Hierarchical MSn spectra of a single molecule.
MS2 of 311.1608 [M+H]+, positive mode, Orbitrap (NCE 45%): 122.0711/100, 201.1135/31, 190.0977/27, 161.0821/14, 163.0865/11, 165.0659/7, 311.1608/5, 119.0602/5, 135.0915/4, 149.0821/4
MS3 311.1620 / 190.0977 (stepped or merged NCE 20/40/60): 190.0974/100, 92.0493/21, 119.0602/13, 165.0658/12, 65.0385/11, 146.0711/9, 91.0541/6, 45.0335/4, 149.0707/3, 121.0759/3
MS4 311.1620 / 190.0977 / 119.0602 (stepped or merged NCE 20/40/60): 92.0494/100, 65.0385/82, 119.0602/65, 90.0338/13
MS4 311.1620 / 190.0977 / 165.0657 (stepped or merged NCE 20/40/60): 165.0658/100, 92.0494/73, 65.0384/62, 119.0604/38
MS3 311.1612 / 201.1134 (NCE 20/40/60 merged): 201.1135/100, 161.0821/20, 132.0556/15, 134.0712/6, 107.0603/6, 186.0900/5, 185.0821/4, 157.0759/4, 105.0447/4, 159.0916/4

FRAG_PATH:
C16H19N6O+, minus C6H7N3 gives C10H12N3O+, minus C3H5NO gives C7H7N2+
C16H19N6O+, minus C5H6N2O gives C11H13N4+
Composition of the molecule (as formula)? C16H18N6O. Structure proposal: O=C(c1cc2c(nn1)CCC2)N1CCN(c2ncccn2)CC1.
